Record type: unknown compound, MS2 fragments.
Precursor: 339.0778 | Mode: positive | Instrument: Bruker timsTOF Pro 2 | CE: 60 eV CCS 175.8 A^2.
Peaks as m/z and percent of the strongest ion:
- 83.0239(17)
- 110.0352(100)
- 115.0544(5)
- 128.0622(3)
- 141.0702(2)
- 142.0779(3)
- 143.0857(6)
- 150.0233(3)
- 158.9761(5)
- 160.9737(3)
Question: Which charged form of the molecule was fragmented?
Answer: [M+H]+
Question: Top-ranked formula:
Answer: C15H16Cl2N4O
Question: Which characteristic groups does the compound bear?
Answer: amide, benzene ring, piperidine, aryl chloride
Question: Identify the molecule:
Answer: 4-(2,6-dichlorophenyl)-1-(1-methyl-1H-1,2,4-triazole-3-carbonyl)piperidine
Question: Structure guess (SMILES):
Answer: n1c(C(=O)N2CCC(c3c(Cl)cccc3Cl)CC2)ncn1C
